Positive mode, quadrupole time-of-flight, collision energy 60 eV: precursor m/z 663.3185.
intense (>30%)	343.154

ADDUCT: [2M+Na]+
FORMULA: C19H20N4O
